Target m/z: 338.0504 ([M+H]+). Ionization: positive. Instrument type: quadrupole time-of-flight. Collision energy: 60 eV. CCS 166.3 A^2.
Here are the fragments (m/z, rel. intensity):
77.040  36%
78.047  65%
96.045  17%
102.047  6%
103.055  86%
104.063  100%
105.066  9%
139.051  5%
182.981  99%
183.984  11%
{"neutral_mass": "337.0426", "precursor_ion": "C14H17BrN3O2+", "fragments": "182.981 C8H8Br+, 139.051 C6H7N2O2+, 104.063 C8H8+, 103.055 C8H7+, 102.047 C8H6+, 96.045 C5H6NO+, 77.040 C6H5+", "diagnostic_ions": "77.040 = phenyl", "formula": "C14H16BrN3O2", "rdbe": "8", "groups": "urea; benzene ring; aryl bromide", "smiles": "Cc1cc(CNC(=O)NCc2cccc(C)c2Br)on1", "name": "1-[(2-bromo-3-methylphenyl)methyl]-3-[(3-methyl-1,2-oxazol-5-yl)methyl]urea"}
